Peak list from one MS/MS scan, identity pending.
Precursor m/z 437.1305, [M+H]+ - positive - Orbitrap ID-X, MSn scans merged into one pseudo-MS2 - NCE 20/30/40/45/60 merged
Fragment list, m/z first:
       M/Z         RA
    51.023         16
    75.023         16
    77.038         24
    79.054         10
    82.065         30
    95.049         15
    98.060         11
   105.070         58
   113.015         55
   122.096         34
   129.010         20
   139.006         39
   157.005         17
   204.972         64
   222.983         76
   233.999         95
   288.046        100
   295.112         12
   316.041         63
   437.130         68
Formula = C21H25ClN2O4S
Smiles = COc1ccc(Cl)cc1S(=O)(=O)N1CCC(C(=O)NCCc2ccccc2)CC1
